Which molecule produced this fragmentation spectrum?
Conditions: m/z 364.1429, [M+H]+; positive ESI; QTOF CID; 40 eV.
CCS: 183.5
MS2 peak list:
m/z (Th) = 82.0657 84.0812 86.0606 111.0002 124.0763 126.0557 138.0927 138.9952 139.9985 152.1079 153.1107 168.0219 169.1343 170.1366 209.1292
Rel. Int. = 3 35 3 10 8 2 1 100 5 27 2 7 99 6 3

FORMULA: C18H22ClN3O3
SMILES: c1cc(Cl)cc(C(=O)NCC(=O)N2CCC(N3CCCC3=O)CC2)c1
